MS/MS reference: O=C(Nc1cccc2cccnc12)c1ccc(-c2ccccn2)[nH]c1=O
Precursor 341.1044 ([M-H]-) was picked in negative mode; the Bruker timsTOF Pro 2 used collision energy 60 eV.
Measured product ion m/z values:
# > 30 %
143.061 [C9H7N2-],171.057 [C10H7N2O-]
# 5–30 %
102.035
# ≤ 5 %
141.046 [C9H5N2-],144.044,323.093 [C20H11N4O-]
CCS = 252.2
